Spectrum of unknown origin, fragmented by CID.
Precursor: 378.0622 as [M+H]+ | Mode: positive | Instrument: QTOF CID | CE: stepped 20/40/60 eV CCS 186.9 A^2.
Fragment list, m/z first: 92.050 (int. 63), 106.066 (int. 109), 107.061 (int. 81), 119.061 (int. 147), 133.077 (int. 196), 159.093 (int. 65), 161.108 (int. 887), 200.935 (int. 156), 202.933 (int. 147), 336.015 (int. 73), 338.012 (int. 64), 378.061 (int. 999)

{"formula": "C17H17BrFN3O", "smiles": "O=C(NCc1ccc(N2CCCC2)nc1)c1ccc(Br)cc1F"}
